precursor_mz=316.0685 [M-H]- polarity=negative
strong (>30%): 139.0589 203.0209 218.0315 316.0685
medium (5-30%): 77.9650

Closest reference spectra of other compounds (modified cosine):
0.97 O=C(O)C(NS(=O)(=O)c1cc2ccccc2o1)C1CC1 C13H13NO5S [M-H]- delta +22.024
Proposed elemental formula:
C13H19NO4S2
Any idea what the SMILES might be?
CC(C)(C)c1ccc(S(=O)(=O)NC(CC=C)C(=O)O)s1
Which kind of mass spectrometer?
Bruker timsTOF Pro 2
CE:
stepped 20/40/60 eV
CCS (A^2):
185.7
